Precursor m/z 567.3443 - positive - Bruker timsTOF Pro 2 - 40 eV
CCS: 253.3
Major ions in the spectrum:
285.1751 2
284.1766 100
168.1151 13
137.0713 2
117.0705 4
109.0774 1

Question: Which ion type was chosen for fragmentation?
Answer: [2M+H]+
Question: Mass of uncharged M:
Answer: 283.1685
Question: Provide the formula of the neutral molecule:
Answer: C17H21N3O
Question: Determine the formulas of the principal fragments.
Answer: 284.1766 C17H22N3O+, 168.1151 C8H14N3O+, 117.0705 C9H9+
Question: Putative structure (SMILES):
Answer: Cc1n[nH]c(C)c1CC(=O)N(C)C1CCc2ccccc21
